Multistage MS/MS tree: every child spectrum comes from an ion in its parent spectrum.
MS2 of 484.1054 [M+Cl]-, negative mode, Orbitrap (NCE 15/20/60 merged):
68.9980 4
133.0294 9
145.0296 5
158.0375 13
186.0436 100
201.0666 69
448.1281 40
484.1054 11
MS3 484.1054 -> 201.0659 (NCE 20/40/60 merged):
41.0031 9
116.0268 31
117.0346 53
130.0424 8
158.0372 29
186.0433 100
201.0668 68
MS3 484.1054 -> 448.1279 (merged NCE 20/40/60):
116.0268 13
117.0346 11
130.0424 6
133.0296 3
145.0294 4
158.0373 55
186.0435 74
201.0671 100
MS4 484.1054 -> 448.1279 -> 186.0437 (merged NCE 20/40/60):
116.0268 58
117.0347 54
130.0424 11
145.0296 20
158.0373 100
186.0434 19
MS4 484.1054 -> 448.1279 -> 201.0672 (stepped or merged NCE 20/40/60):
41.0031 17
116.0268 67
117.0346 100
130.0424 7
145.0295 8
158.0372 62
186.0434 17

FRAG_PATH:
C22H19ClF4N3O3- -(ClH)-> C22H18F4N3O3- -(C12H12F4NO)-> C10H6N2O2-
C22H19ClF4N3O3- -(ClH)-> C22H18F4N3O3- -(C11H9F4NO)-> C11H9N2O2-
Proposed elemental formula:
C22H19F4N3O3
Putative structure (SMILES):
COc1ccc(-c2ccc(=O)n(CCCC(=O)Nc3ccc(F)c(C(F)(F)F)c3)n2)cc1
